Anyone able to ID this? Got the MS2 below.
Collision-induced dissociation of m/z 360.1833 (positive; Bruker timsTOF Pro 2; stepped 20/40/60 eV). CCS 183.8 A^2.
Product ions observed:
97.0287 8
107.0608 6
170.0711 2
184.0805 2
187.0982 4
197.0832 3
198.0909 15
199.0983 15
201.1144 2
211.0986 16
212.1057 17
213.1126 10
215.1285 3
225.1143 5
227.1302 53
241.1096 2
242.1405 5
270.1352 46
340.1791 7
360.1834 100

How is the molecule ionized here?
[M+H]+
Molecular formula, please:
C18H22FN5O2
Putative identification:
2-[1-(3-fluorooxolane-3-carbonyl)piperidin-4-yl]-4-(1-methyl-1H-pyrazol-4-yl)pyrimidine
In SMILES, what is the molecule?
Cn1cc(-c2ccnc(C3CCN(C(=O)C4(F)CCOC4)CC3)n2)cn1
